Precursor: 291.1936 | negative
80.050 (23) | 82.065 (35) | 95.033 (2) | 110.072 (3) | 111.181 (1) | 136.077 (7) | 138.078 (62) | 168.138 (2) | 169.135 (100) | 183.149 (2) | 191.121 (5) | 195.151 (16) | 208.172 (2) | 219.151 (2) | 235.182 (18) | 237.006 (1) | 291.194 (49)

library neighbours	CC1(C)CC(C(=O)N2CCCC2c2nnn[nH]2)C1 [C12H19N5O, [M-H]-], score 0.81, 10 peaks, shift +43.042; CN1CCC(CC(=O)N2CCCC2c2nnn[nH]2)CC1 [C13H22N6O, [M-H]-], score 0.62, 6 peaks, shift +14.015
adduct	[M-H]-
candidate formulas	C14H24N6O (-1.0 ppm), C16H27F3O (-1.8 ppm), C11H25FN6O2 (-4.9 ppm), C16H33ClS (+5.9 ppm), C16H30F2S (-9.4 ppm); 11 CHNOPSFCl formulas within 10 ppm
formula	C14H24N6O
smiles	CC(C)N1CCC(C(=O)N2CCCC2c2nnn[nH]2)CC1
name	1-(propan-2-yl)-4-[2-(1H-1,2,3,4-tetrazol-5-yl)pyrrolidine-1-carbonyl]piperidine
instrument	Bruker timsTOF Pro 2
collision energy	40 eV
ccs	176.4
